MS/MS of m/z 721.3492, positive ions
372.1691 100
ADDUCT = [2M+Na]+
FORMULA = C21H23N3O2
FRAGMENTS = 372.1691 C21H23N3NaO2+
INSTRUMENT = Bruker timsTOF Pro 2
COLLISION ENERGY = 40 eV
CCS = 274.5
